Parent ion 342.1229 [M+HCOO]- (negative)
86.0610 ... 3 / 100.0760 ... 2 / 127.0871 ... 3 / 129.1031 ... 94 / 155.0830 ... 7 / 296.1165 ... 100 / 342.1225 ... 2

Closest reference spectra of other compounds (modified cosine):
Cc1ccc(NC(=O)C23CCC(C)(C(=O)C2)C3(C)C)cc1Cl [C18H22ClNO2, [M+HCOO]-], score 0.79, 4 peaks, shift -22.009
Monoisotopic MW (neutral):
297.1244
Assigned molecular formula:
C14H20ClN3O2
Best-matching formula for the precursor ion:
C15H21ClN3O4-
From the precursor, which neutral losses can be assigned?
CH2O2 (formic acid from the adduct) to 296.1165
What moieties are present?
amide; urea; benzene ring; aryl chloride
Propose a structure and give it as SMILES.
CC(C)C(=O)NCCNC(=O)NCc1ccccc1Cl
MS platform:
Bruker timsTOF Pro 2
Collision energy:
20/40/60 eV combined
Collision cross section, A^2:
183.7
